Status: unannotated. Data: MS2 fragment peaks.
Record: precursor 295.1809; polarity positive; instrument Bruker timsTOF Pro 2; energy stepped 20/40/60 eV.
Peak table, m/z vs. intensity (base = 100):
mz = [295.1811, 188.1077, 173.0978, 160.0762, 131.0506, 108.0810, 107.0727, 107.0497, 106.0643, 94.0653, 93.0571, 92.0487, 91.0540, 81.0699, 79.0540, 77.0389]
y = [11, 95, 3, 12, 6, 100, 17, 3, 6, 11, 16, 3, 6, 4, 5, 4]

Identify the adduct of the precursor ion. [M+H]+
What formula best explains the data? C19H22N2O
2D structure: Cc1cncc(CNC2CC3(CCC3)Oc3ccccc32)c1
